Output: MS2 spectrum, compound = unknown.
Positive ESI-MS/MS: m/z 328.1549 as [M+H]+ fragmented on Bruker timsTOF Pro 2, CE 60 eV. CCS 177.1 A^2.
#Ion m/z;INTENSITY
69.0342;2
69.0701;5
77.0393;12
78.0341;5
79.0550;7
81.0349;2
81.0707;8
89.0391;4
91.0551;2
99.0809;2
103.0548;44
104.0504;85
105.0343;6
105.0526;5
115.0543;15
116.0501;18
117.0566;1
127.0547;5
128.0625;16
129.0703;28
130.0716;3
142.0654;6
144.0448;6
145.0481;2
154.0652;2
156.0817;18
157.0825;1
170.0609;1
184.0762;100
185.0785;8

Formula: C19H21NO4
Smiles: n1c(-c2ccccc2)oc(C2CC2)c1C(=O)OC(C)C1CCOC1
